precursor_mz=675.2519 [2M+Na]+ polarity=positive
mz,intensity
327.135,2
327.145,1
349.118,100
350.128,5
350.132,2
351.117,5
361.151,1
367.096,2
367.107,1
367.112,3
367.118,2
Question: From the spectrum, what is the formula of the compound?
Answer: C15H22N2O4S
Question: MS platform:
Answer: Bruker timsTOF Pro 2
Question: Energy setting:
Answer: 20 eV
Question: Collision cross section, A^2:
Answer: 264.4
